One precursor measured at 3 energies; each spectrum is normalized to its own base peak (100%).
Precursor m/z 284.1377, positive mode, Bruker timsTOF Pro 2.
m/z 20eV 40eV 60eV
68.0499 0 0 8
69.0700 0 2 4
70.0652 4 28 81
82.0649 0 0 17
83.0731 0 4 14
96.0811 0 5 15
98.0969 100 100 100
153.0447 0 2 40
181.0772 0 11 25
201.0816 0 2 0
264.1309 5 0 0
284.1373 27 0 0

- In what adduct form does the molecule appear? [M+H]+
- Provide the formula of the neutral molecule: C14H16F3N3
- Chemical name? 3-[(1-methylpiperidin-4-yl)amino]-4-(trifluoromethyl)benzonitrile
- Tentative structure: C(F)(F)(F)c1ccc(C#N)cc1NC1CCN(C)CC1
